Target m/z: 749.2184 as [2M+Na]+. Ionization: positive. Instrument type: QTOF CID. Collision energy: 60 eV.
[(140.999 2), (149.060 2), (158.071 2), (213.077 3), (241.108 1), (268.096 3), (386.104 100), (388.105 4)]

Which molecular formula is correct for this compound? C18H21NO5S. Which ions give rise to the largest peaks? 386.104 C18H21NNaO5S+. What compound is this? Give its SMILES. CCOc1ccc(C(=O)N(Cc2ccco2)C2CCS(=O)(=O)C2)cc1.
